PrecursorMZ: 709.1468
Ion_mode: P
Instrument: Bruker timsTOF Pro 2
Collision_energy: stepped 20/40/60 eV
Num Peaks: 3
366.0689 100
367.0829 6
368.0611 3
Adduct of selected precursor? [2M+Na]+
What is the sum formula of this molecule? C14H15F2N3O3S
DBE: 8
